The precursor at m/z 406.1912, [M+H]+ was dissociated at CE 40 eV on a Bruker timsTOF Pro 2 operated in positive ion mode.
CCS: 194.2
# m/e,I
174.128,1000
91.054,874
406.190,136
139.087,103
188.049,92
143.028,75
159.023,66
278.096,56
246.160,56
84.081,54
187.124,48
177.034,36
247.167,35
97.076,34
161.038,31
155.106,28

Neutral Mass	405.1835
Precursor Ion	C19H28N5O3S+
Fragments	174.128 C12H16N+, 139.087 C7H11N2O+, 91.054 C7H7+
Formula	C19H27N5O3S
Rdbe	9
Smiles	Cc1nc(S(=O)(=O)NCC(=O)NC2CCCN(Cc3ccccc3)C2)cn1C
